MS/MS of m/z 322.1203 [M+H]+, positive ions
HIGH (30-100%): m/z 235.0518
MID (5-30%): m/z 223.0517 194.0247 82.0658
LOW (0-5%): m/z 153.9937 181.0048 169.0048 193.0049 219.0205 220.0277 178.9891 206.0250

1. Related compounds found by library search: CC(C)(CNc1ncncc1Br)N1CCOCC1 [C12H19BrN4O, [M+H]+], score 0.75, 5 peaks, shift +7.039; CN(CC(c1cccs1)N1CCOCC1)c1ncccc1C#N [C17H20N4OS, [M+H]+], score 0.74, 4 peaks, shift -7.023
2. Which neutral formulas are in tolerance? C9H20N7O2PS (-2.0 ppm), C13H18F3N3OS (+2.4 ppm), C18H15F4N (-3.2 ppm), C8H21F2N5O2S2 (+7.9 ppm); 51 CHNOPSFCl formulas within 10 ppm
3. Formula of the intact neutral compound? C13H18F3N3OS
4. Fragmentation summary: 235.0518 C9H10F3N2S+; 223.0517 C8H10F3N2S+; 181.0048 C5H4F3N2S+; 153.9937 C4H3F3NS+; 82.0658 C5H8N+
5. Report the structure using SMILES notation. CC(C)N1C(=O)CN(c2ncc(C(F)(F)F)s2)CC1(C)C
6. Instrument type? Bruker timsTOF Pro 2
7. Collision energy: 40 eV
8. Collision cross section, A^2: 172.0
